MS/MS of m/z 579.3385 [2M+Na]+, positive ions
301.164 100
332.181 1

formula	C14H22N4O2
fragments	301.164 C14H22N4NaO2+
instrument	Bruker timsTOF Pro 2
collision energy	40 eV
ccs	235.9
